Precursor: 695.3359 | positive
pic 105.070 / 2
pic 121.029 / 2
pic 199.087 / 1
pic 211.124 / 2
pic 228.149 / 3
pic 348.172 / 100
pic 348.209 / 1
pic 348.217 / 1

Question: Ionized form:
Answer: [2M+H]+
Question: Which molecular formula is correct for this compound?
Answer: C21H21N3O2
Question: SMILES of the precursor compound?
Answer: O=C(c1cccc(O)c1)N1CCc2c(ncn2CCc2ccccc2)C1
Question: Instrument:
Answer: Bruker timsTOF Pro 2
Question: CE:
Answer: 20/40/60 eV combined
Question: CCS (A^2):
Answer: 258.7
